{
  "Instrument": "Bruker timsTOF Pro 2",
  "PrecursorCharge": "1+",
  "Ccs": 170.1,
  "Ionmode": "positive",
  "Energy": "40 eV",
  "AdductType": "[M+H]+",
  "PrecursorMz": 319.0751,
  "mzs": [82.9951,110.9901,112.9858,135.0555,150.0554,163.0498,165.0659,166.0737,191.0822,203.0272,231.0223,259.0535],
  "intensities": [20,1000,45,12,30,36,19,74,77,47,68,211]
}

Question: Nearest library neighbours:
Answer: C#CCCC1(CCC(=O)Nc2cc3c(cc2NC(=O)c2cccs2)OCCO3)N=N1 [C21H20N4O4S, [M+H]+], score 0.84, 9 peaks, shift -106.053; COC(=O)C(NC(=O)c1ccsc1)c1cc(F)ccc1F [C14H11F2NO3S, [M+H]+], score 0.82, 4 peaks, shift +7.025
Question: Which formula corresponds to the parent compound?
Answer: C15H14N2O4S
Question: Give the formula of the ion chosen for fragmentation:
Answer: C15H15N2O4S+
Question: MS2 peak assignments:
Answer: 259.0535 C13H11N2O2S+, 191.0822 C10H11N2O2+, 110.9901 C5H3OS+
Question: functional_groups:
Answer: amide; benzene ring; thiophene
Question: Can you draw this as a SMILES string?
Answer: CC(=O)Nc1cc2c(cc1NC(=O)c1cccs1)OCCO2
